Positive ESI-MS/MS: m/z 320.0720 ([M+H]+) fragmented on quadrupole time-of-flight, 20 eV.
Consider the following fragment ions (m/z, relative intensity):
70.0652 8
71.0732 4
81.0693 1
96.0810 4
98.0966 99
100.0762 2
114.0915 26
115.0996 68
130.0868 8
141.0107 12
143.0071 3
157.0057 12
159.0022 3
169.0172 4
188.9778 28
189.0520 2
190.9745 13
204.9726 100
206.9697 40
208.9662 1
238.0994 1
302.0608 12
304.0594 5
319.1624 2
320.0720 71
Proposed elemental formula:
C13H18ClNO4S
Deduced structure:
c1(Cl)ccc(S(=O)(=O)N2CC(C)OC(C)C2)cc1OC
